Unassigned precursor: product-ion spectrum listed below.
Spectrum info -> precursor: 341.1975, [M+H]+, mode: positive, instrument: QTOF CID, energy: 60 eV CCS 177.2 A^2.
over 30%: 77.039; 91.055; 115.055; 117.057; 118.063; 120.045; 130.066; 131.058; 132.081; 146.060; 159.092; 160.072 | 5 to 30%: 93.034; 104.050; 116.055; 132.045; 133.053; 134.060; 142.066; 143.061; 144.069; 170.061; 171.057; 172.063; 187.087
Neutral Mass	340.1899
Diagnostic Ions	77.039 = phenyl
Formula	C19H24N4O2
Rdbe	10
Name	1-cyclopropyl-4-[({[1-(2-methoxyphenyl)-1H-pyrazol-5-yl]methyl}amino)methyl]pyrrolidin-2-one
Smiles	c1(OC)ccccc1-n1nccc1CNCC1CC(=O)N(C2CC2)C1
